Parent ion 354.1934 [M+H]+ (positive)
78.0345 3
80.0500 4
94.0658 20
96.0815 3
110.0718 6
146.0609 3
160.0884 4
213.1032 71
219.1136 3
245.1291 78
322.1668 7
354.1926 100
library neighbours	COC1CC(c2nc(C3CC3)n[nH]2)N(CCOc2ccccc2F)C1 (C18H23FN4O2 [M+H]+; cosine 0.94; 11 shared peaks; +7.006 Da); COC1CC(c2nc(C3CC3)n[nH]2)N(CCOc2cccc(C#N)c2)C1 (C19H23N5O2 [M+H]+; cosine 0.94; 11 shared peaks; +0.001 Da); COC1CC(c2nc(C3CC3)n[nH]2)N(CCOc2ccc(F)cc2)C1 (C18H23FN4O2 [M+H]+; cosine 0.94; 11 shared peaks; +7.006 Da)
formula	C19H23N5O2
fragments	322.1668 C18H20N5O+; 245.1291 C14H17N2O2+; 213.1032 C13H13N2O+; 110.0718 C5H8N3+; 94.0658 C6H8N+
rdbe	11
smiles	COC1CC(c2nc(C3CC3)n[nH]2)N(CCOc2ccccc2C#N)C1
instrument	Bruker timsTOF Pro 2
collision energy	stepped 20/40/60 eV
ccs	182.7
